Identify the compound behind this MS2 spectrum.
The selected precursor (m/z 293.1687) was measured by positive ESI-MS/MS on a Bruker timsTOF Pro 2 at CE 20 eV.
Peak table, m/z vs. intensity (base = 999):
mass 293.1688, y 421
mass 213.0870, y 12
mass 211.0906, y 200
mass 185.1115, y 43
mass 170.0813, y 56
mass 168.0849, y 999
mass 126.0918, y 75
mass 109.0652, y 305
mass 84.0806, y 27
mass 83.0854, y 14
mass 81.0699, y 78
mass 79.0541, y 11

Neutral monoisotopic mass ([M+H-H2O]+): 293.1687 + 17.0033 = 310.1720 Da
Against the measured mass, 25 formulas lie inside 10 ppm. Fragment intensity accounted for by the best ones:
C16H26N2O2S +1.6 ppm, 93%
C13H27FN2O3S -2.1 ppm, 82%
C9H23FN8OS +6.5 ppm, 62%
Looks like C16H26N2O2S is the answer: fragments fit, +1.6 ppm, RDBE 5.
How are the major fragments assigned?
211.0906 C10H15N2OS+, loss of C6H10
185.1115 C9H17N2S+, loss of C7H8O
168.0849 C9H14NS+, loss of C7H11NO
126.0918 C7H12NO+, loss of C9H13NS
109.0652 C7H9O+, loss of C9H16N2S
81.0699 C6H9+, loss of C10H16N2OS
Fragment-to-structure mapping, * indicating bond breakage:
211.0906 *C(=O)NC(C)c1nc(C(C)(C)C)cs1
185.1115 *NC(C)c1nc(C(C)(C)C)cs1
168.0849 *C(C)c1nc(C(C)(C)C)cs1
126.0918 *NC(=O)CC(*)(C)C1CC1
Hence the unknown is CC(NC(=O)CC(C)(O)C1CC1)c1nc(C(C)(C)C)cs1, corresponding to C16H26N2O2S.
